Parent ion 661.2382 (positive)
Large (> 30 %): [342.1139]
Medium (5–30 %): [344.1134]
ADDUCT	[2M+Na]+
NEUTRAL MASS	319.1242
FORMULA	C17H21NO3S
INSTRUMENT	Bruker timsTOF Pro 2
COLLISION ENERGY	20 eV
CCS	239.0
